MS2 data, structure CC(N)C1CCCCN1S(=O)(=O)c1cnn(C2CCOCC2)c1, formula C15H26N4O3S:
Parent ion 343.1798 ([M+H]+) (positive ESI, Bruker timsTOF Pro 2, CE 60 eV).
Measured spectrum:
83.024 = 9
83.049 = 7
84.081 = 12
95.060 = 11
110.097 = 7
112.112 = 7
121.076 = 12
130.991 = 100
CCS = 186.5
